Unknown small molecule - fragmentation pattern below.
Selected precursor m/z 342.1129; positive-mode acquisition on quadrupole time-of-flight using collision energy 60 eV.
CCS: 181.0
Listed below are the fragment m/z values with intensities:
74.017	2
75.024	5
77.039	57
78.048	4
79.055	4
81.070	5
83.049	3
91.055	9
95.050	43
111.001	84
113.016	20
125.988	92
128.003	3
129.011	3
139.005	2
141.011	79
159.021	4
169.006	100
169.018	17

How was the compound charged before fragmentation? [M+K]+. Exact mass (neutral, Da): 303.1471. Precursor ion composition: C17H21KNO4+. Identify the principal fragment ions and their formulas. 169.018 C10H3NO2+; 169.006 C9H6KO+; 159.021 C8H8KO+; 95.050 C6H7O+; 91.055 C7H7+; 81.070 C6H9+; 77.039 C6H5+; 75.024 C6H3+. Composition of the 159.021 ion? C8H8KO+. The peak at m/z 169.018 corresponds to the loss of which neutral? C7H18KO2. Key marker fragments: 91.055 = benzyl/tropylium, 77.039 = phenyl. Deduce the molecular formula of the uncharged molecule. C17H21NO4. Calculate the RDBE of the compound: 8. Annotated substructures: lactone; amide; benzene ring. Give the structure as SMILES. CC1(C)CN(C(=O)CC2OC(=O)c3ccccc32)CCCO1.
